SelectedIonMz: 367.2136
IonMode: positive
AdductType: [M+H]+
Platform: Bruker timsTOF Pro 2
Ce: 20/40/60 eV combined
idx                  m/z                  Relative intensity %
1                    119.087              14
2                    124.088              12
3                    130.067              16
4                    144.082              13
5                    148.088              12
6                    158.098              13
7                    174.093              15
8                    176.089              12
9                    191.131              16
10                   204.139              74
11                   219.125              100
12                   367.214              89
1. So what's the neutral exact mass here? 366.2056
2. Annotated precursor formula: C21H27N4O2+
3. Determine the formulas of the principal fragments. 219.125 C11H15N4O+; 204.139 C13H18NO+; 191.131 C10H15N4+; 174.093 C11H12NO+; 158.098 C11H12N+; 144.082 C10H10N+; 130.067 C9H8N+; 119.087 C9H11+
4. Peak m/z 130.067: C9H8N+
5. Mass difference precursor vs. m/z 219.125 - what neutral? C10H12O
6. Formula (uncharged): C21H26N4O2
7. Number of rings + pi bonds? 11
8. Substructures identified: tertiary amine, benzene ring, morpholine, pyrazole
9. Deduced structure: CCc1ccc(C2CN(Cc3cc(-c4cnn(C)c4C)no3)CCO2)cc1
